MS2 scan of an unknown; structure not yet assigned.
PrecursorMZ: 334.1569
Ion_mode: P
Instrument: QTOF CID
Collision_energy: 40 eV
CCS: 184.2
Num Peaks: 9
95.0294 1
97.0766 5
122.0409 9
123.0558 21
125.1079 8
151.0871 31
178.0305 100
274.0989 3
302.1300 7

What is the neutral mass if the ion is [M+H]+? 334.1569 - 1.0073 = 333.1496 Da.
49 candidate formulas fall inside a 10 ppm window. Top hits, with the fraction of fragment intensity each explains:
C10H20FN9OS +0.2 ppm, 98%
C17H20FN3O3 +2.3 ppm, 98%
C13H19N9S +3.6 ppm, 91%
C12H21ClFN7O +4.8 ppm, 100%
C20H19N3O2 +5.7 ppm, 95%
Result: C17H20FN3O3 (+2.3 ppm, RDBE 9). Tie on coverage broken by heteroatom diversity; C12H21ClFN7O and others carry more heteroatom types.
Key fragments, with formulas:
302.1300 C16H17FN3O2+, loss of methanol (CH4O)
178.0305 C9H5FNO2+, loss of C8H16N2O
151.0871 C8H11N2O+, loss of C9H10FNO2
125.1079 C7H13N2+, loss of C10H8FNO3
123.0558 C6H7N2O+, loss of C11H14FNO2
122.0409 C7H5FN+, loss of C10H16N2O3
97.0766 C5H9N2+, loss of C12H12FNO3
Proposed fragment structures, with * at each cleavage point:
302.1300 *C(=O)c1cc(F)c(C)c(NC(=O)c2c(C)nn(CC)c2C)c1
178.0305 *C(=O)Nc1cc(C(*)=O)cc(F)c1C
151.0871 *C(=O)c1c(C)nn(CC)c1C
125.1079 *c1c(C)nn(CC)c1C
Annotation: CCn1nc(C)c(C(=O)Nc2cc(C(=O)OC)cc(F)c2C)c1C, C17H20FN3O3
